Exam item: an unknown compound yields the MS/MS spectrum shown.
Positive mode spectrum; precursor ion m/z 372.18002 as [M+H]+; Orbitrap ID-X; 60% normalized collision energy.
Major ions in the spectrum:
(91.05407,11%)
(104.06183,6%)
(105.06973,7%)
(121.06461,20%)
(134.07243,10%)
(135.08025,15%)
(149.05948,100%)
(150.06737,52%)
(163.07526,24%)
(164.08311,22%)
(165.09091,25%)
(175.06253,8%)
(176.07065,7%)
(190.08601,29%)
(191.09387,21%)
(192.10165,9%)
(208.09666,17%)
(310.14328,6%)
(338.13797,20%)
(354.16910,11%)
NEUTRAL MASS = 371.1733
FRAGMENTS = 191.09387 C11H13NO2+, 190.08601 C11H12NO2+, 165.09091 C10H13O2+, 164.08311 C10H12O2+, 163.07526 C10H11O2+, 150.06737 C9H10O2+, 149.05948 C9H9O2+, 121.06461 C8H9O+
DIAGNOSTIC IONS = 121.06461 = methoxybenzyl; 91.05407 = benzyl/tropylium
FORMULA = C21H25NO5
GROUPS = methoxy; benzene ring
NAME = Corynoxidine
SMILES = COc1cc2c(cc1OC)C1Cc3ccc(OC)c(OC)c3C[N+]1([O-])CC2
